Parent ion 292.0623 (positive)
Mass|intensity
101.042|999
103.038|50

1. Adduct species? [M+H]+
2. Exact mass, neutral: 291.0541
3. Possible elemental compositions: C10H6F5N5 (+2.4 ppm), C12H12F3NO2S (+3.2 ppm), C7H13ClF3N5S (+6.2 ppm), C9H19ClFNO2S2 (+7.0 ppm); 48 CHNOPSFCl formulas within 10 ppm
4. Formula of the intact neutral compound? C12H12F3NO2S
5. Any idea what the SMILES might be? O=C(NC1CCCSC1)c1cc(F)c(F)c(O)c1F
6. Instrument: Bruker timsTOF Pro 2
7. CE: 20 eV
8. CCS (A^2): 157.9
